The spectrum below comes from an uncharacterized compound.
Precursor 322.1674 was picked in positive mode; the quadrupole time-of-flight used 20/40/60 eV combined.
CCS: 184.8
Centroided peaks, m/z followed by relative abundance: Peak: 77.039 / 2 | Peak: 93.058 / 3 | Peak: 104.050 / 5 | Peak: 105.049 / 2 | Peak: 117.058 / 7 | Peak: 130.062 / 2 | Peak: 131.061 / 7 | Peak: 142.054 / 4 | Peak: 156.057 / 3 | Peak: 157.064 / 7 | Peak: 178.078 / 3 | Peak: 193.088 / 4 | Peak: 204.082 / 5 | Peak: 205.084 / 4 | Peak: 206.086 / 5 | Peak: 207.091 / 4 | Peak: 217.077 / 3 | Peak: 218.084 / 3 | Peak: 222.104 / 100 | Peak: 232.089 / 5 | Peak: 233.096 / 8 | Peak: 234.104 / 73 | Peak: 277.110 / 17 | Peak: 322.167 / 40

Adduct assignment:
[M+H]+
Which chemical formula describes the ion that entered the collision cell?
C18H20N5O+
Neutral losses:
C2H7N (dimethylamine or ethylamine) to 277.110
Signature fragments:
77.039 = phenyl
Molecular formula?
C18H19N5O
double_bond_equivalents:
12
Putative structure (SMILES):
c1(-n2cc(CNC(=O)NCC)c(-c3ccncc3)n2)ccccc1
Compound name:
3-ethyl-1-{[1-phenyl-3-(pyridin-4-yl)-1H-pyrazol-4-yl]methyl}urea
